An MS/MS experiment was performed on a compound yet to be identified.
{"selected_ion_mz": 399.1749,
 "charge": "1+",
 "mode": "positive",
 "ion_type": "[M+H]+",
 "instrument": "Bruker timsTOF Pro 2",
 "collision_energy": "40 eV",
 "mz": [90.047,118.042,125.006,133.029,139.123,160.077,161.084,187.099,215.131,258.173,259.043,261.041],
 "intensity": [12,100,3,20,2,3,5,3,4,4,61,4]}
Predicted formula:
C22H26N2O3S
What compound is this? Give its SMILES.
C1CC1CN1CCN(C(=O)c2ccc(CS(=O)(=O)c3ccccc3)cc2)CC1
